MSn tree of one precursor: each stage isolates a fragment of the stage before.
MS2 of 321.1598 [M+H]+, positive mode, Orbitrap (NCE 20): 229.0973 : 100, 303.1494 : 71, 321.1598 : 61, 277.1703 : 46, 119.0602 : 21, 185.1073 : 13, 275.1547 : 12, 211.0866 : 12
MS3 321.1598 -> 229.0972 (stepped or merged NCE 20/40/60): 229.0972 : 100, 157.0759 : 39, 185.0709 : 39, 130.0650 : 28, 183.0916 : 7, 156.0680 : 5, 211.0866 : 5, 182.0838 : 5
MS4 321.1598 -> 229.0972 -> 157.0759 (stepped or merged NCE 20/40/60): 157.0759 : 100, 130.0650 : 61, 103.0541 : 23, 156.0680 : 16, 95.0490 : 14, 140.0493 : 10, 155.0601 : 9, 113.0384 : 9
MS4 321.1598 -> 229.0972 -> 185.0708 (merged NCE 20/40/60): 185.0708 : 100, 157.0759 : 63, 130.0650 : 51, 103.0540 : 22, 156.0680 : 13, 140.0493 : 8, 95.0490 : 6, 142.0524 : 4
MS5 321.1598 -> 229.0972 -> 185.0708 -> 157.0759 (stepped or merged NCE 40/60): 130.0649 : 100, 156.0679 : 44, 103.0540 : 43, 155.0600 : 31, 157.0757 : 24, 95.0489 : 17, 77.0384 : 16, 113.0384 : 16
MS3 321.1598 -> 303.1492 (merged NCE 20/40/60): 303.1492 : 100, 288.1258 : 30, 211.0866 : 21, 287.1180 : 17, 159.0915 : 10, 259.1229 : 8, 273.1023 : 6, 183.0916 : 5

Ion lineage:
C20H21N2O2+ -(C7H8)-> C13H13N2O2+ -(C3H4O2)-> C10H9N2+
C20H21N2O2+ -(C7H8)-> C13H13N2O2+ -(C2H4O)-> C11H9N2O+ -(CO)-> C10H9N2+
C20H21N2O2+ -(H2O)-> C20H19N2O+
1. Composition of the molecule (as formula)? C20H20N2O2
2. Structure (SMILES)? Cc1ccc(C2Nc3ccccc3NC3=C2C(=O)OC(C)C3)cc1
